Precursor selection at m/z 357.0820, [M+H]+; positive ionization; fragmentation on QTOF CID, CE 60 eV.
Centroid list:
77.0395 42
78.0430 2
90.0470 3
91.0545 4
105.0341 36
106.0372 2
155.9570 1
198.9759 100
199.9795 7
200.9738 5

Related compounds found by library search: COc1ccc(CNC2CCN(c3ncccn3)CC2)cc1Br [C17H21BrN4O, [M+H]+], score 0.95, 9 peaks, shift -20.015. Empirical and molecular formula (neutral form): C15H21BrN2O3. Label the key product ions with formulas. 198.9759 C8H8BrO+; 105.0341 C7H5O+; 77.0395 C6H5+. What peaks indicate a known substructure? 91.0545 = benzyl/tropylium; 77.0395 = phenyl. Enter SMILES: COc1ccc(CN2CCCC(O)(CC(N)=O)C2)cc1Br. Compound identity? 2-{1-[(3-bromo-4-methoxyphenyl)methyl]-3-hydroxypiperidin-3-yl}acetamide.
